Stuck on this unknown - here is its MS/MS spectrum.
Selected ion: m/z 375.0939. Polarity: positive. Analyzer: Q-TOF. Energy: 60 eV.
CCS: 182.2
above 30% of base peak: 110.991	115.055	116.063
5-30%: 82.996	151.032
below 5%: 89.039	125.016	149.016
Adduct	[M+H]+
Precursor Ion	C19H20ClN2O2S+
Fragments	151.032 C7H7N2S+; 116.063 C9H8+; 115.055 C9H7+; 110.991 C5H3OS+; 82.996 C4H3S+
Formula	C19H19ClN2O2S
Smiles	O=C(c1ccsc1)N1CCN(C(=O)C2(c3cccc(Cl)c3)CC2)CC1
